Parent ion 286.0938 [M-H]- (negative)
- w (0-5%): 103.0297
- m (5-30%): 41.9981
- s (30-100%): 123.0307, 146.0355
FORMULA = C13H13N5O3
FRAGMENTS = 146.0355 C7H4N3O-; 123.0307 C4H3N4O-; 103.0297 C6H3N2-; 41.9981 CNO-
RDBE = 10
SMILES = Cc1nnc(NC(=O)c2ccc(C(=O)O)nc2)n1C1CC1
INSTRUMENT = Orbitrap ID-X
COLLISION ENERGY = NCE 60
